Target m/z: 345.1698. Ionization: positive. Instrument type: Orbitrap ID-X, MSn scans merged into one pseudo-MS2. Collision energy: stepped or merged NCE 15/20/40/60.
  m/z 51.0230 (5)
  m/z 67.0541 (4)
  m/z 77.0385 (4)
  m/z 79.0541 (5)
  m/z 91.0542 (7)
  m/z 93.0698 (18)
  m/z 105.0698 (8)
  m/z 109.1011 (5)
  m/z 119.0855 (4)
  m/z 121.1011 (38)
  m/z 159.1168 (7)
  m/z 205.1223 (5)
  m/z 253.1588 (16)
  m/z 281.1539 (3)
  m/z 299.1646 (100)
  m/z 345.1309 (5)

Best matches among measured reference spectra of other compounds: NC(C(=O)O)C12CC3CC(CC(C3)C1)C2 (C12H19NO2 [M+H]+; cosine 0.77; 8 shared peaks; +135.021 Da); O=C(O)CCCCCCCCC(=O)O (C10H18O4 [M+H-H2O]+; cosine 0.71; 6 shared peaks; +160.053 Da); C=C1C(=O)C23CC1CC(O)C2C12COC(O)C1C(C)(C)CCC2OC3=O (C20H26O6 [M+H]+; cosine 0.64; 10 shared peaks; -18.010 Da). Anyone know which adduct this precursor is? [M+H]+. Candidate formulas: C20H24O5 (+0.4 ppm), C13H30ClN2O4P (-1.9 ppm), C21H25FOS (+4.4 ppm); 27 CHNOPSFCl formulas within 5 ppm. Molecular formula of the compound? C20H24O5. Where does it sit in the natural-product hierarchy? Terpenoids; Diterpenoids; Halimane diterpenoids. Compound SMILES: CC1CCC2(C)C3(C)CCC2(OC3=O)C12CC(c1ccoc1)OC2=O. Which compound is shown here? Isochiliolide lactone. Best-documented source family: Asteraceae.
